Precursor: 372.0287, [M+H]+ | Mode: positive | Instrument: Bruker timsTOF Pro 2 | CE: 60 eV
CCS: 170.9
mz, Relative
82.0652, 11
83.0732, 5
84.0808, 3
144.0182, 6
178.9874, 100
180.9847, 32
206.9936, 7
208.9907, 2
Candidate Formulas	C14H3F2N7O4 (-0.1 ppm), C13H13ClF3NO4S (+2.2 ppm), C15H12F2NO4PS (+5.8 ppm), C12H15ClFNO7S (-7.4 ppm), C18H11FNO3PS (+8.9 ppm); 162 CHNOPSFCl formulas within 10 ppm
Formula	C13H13ClF3NO4S
Fragments	178.9874 C7H3ClF3+, 144.0182 C7H3F3+, 84.0808 C5H10N+, 83.0732 C5H9N+, 82.0652 C5H8N+
Groups	carboxylic acid; sulfonamide; benzene ring; piperidine; trifluoromethyl; aryl chloride
Smiles	C(F)(F)(F)c1ccc(Cl)c(S(=O)(=O)N2CCC(C(=O)O)CC2)c1
